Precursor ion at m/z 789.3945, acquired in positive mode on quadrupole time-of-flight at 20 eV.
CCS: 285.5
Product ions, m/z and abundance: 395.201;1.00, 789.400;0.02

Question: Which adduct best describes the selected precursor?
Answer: [2M+H]+
Question: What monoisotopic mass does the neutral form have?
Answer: 394.1926
Question: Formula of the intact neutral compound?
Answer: C20H30N2O4S
